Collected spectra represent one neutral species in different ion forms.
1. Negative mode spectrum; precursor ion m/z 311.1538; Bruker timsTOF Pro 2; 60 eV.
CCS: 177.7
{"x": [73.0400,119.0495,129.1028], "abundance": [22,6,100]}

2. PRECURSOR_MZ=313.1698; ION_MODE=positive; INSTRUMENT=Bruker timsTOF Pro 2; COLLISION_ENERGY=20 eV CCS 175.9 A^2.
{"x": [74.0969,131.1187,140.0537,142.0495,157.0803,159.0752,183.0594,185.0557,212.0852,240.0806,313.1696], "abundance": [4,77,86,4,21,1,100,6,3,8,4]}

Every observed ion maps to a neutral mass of 312.1611 from 311.1538 as [M-H]-, 312.1625 from 313.1698 as [M+H]+.
Formula	C14H24N4O2S
Fragments	from the [M+H]+ precursor, 240.0806 C10H14N3O2S+, 183.0594 C8H11N2OS+, 157.0803 C7H13N2S+, 140.0537 C7H10NS+, 131.1187 C6H15N2O+
Smiles	CCC(NC(=O)NCC(=O)NCC(C)C)c1nc(C)cs1
